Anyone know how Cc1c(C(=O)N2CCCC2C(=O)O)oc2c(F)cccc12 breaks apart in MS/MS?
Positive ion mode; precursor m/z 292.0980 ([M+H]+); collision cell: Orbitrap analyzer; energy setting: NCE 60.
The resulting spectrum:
177.0346 100 C10H6FO2+
149.0396 10 C9H6FO+
133.0446 5 C9H6F+
121.0446 30 C8H6F+
119.0489 7
91.0539 7
70.0648 5 C4H8N+
